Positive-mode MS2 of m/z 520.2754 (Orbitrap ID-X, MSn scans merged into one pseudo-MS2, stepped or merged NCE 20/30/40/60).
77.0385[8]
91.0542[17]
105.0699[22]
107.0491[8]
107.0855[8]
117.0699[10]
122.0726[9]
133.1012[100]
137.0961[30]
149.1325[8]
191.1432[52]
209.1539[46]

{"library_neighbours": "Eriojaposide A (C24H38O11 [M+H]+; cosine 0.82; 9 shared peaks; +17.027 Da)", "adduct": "[M+NH4]+", "candidate_formulas": "C17H37F2N8O3PS (+0.1 ppm), C24H38O11 (+0.3 ppm), C21H39FO12 (-2.0 ppm), C17H35F5N4O7 (-2.0 ppm), C22H44Cl2N2O4S (+3.4 ppm); 116 CHNOPSFCl formulas within 5 ppm", "formula": "C24H38O11", "fragments": "209.1539 C13H21O2+; 191.1432 C13H19O+; 137.0961 C9H13O+; 133.1012 C10H13+; 105.0699 C8H9+", "rdbe": "6"}
